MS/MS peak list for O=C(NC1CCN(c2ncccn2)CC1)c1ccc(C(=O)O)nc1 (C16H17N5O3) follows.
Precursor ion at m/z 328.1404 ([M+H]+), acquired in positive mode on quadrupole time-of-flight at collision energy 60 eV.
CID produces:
108.056:100[C5H6N3+] 134.072:67[C7H8N3+] 79.030:45[C4H3N2+] 78.035:23[C5H4N+] 81.045:14[C4H5N2+] 106.041:9[C5H4N3+] 106.029:8[C6H4NO+] 120.056:7[C6H6N3+]
CCS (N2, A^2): 184.4
